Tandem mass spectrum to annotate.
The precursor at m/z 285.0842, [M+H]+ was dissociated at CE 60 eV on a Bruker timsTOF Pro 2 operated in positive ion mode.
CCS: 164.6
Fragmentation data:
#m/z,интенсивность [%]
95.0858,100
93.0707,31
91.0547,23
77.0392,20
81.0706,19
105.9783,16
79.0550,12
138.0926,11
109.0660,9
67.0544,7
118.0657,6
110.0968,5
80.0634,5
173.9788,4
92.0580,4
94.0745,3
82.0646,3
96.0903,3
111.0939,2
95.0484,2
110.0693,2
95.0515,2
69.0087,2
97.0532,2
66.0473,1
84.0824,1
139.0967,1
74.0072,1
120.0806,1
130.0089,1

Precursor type [M+H]+; M(neutral) = 285.0842 - 1.0073 = 284.0769 Da.
formula_candidates=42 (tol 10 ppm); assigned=C11H16N4OS2; error=+1.3 ppm; rdbe=6
Which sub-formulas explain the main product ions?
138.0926 C8H12NO+, loss of C3H5N3S2
109.0660 C7H9O+, loss of C4H8N4S2
95.0858 C7H11+, loss of C4H6N4OS2
93.0707 C7H9+, loss of C4H8N4OS2
91.0547 C7H7+, loss of C4H10N4OS2
81.0706 C6H9+, loss of C5H8N4OS2
79.0550 C6H7+, loss of C5H10N4OS2
77.0392 C6H5+, loss of C5H12N4OS2
67.0544 C5H7+, loss of C6H10N4OS2
For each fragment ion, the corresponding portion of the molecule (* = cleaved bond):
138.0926 *C(=O)N1CCC2CCCC21
95.0858 *CCC1CCCC1*
93.0707 *CCC1CCCC1*
81.0706 *CC1CCCC1*
ID: CSc1nsc(NC(=O)N2CCC3CCCC32)n1  FORMULA: C11H16N4OS2
Isomers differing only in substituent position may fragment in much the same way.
